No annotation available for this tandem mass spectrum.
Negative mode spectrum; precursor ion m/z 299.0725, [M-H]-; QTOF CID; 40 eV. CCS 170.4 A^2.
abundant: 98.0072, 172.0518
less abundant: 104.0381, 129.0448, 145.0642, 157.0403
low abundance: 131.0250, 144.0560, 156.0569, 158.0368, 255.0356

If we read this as [M-H]-, the neutral should be 299.0725 + 1.0073 = 300.0798 Da.
For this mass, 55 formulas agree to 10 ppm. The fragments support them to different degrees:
C13H12N6OS +1.5 ppm, 100%
C10H10F2N6O3 +5.1 ppm, 100%
C7H15Cl2FN8 +5.7 ppm, 100%
C12H16N2O5S +5.9 ppm, 100%
Tie-break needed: C13H12N6OS = C10H10F2N6O3 on fragment coverage. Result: C13H12N6OS (+1.5 ppm, RDBE 11).
So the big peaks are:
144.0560 C8H6N3-, loss of C5H5N3OS
98.0072 C4H4NS-, loss of C9H7N5O
Substructures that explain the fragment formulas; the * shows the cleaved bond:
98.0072 *c1cnc(C)s1
So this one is 2-methyl-N-[3-(5-methyl-1H-1,2,3,4-tetrazol-1-yl)phenyl]-1,3-thiazole-5-carboxamide, C13H12N6OS, with SMILES Cc1nnnn1-c1cccc(NC(=O)c2cnc(C)s2)c1.
